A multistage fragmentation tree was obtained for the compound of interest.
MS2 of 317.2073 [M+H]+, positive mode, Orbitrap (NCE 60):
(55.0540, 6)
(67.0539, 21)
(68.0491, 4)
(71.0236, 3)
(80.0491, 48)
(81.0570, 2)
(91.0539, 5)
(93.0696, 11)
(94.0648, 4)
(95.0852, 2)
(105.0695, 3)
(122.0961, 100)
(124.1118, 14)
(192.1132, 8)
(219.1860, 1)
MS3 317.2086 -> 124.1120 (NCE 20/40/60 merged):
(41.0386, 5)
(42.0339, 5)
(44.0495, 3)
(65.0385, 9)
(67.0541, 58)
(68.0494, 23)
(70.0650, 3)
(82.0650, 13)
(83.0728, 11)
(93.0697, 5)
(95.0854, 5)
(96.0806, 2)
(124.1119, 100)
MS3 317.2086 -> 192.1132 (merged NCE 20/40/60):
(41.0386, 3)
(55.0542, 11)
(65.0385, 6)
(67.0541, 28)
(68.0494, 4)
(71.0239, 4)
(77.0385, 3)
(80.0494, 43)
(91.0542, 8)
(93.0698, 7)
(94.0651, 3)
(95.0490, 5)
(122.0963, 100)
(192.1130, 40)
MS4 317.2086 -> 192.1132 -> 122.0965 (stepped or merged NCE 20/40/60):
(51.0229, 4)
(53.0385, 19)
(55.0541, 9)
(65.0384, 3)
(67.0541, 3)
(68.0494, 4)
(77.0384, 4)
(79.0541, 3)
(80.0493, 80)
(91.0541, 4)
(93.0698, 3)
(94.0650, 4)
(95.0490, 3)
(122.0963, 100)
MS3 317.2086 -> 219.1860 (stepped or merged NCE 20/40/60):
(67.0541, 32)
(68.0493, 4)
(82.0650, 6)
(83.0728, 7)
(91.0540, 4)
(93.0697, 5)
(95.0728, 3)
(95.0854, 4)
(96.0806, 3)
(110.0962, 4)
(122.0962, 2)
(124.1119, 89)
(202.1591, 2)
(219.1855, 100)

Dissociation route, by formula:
C16H25N6O+ -(C8H11N5O)-> C8H14N+
C16H25N6O+ -(C6H11N3)-> C10H14N3O+ -(C2H2N2O)-> C8H12N+
{"formula": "C16H24N6O", "smiles": "CC(C)(C)c1cn(C2CC3CCC(C2)N3Cc2nnco2)nn1"}
